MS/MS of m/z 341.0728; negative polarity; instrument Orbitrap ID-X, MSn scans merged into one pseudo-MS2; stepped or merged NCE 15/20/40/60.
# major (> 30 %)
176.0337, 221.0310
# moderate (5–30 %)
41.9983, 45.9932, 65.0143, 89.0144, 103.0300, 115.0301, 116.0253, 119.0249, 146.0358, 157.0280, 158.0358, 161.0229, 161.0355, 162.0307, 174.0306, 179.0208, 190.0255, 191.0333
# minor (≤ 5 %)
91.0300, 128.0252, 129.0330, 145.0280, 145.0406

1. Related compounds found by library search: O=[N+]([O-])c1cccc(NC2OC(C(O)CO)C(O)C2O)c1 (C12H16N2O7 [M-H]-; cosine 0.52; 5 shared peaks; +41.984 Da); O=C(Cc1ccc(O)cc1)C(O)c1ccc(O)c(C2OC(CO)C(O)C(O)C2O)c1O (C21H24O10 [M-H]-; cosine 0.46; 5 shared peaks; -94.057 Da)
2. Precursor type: [M-H]-
3. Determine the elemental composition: C12H14N4O8
4. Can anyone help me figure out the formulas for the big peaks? 221.0310 C8H5N4O4-, 191.0333 C8H5N3O3-, 176.0337 C7H4N4O2-, 146.0358 C7H4N3O-, 45.9932 NO2-
5. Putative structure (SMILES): O=CC(Nc1ccc([N+](=O)[O-])c2nonc12)C(O)C(O)C(O)CO
6. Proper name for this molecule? 2-NBDG
